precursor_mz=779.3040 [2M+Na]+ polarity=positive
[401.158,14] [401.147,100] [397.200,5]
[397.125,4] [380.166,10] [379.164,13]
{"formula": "C22H22N2O4", "fragments": "401.147 C22H22N2NaO4+", "instrument": "Bruker timsTOF Pro 2", "collision_energy": "20 eV", "ccs": "275.7"}
